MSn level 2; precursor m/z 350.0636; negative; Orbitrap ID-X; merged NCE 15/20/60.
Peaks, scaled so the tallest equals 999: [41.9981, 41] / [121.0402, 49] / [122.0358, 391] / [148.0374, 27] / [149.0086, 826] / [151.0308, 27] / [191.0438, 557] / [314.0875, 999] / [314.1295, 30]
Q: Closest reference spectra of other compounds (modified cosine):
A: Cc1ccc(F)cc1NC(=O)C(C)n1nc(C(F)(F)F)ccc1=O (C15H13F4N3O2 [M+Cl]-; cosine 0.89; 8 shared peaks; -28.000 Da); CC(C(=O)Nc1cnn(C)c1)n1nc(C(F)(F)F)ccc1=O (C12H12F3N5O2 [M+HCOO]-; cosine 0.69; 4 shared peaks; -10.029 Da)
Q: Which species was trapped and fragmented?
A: [M+Cl]-
Q: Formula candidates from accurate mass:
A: C12H12F3N5O2 (-0.4 ppm), C13H17NO8 (-3.9 ppm), C9H13F4N5O3 (-4.0 ppm), C17H17NO3S (+4.1 ppm); 24 CHNOPSFCl formulas within 5 ppm
Q: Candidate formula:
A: C12H12F3N5O2
Q: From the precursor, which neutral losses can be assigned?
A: ClH (hydrogen chloride) to 314.0875
Q: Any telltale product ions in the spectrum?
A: 41.9981 = cyanate
Q: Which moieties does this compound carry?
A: amide; pyrazole; trifluoromethyl
Q: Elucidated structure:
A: Cc1cc(NC(=O)C(C)n2nc(C(F)(F)F)ccc2=O)n[nH]1
